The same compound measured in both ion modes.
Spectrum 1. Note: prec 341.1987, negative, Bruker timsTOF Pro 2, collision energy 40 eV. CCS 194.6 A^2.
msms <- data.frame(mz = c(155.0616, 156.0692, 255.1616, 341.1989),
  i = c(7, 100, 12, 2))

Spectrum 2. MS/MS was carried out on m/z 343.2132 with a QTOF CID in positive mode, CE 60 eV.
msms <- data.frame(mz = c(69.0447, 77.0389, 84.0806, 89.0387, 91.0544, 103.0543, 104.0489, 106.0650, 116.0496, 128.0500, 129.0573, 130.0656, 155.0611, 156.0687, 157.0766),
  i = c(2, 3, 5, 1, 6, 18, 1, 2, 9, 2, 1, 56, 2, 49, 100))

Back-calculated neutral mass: 342.2060 from 341.1987 as [M-H]-, 342.2059 from 343.2132 as [M+H]+.
What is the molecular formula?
C19H26N4O2
Main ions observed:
from the [M-H]- precursor, 255.1616 C15H19N4-, 156.0692 C10H8N2-, 155.0616 C10H7N2-
Putative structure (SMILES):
CC(C)OC(=O)N1CCC(NC(c2ccccc2)c2ncc[nH]2)CC1
Compound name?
propan-2-yl 4-{[(1H-imidazol-2-yl)(phenyl)methyl]amino}piperidine-1-carboxylate
